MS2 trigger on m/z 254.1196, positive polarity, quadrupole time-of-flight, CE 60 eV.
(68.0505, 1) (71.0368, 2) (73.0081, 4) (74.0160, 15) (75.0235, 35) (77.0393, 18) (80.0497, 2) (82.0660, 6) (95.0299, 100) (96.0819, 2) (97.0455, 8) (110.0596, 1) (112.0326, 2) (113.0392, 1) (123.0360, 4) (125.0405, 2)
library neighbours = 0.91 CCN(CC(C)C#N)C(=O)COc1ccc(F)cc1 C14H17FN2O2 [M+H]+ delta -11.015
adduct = [M+H]+
formula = C13H16FNO3
fragments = 97.0455 C6H6F+, 95.0299 C6H4F+, 82.0660 C5H8N+
smiles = CC1(CO)CN(C(=O)COc2ccc(F)cc2)C1
